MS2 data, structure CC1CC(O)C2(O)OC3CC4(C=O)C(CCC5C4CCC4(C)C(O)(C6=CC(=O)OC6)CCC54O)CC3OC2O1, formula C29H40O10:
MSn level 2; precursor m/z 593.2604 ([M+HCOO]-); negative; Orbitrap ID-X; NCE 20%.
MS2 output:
127.040 8
419.205 9
547.253 100
593.260 4
